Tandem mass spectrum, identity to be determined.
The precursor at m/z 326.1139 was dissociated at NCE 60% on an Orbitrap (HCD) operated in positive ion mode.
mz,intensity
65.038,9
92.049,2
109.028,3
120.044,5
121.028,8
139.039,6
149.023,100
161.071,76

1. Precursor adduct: [M+H]+
2. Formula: C17H15N3O4
3. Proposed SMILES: Cn1nc(CNC(=O)c2ccc3c(c2)OCO3)cc1-c1ccco1
